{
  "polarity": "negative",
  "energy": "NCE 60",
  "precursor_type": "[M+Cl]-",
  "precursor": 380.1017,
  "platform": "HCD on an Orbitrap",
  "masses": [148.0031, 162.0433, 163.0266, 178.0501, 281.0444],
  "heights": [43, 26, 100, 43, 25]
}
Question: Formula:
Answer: C17H19N3O5
Question: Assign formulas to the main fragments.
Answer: 178.0501 C9H8NO3-
Question: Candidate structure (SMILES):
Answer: COc1cc(OC)c(OC)cc1C=NNC(=O)c1ccc(=O)n(C)c1
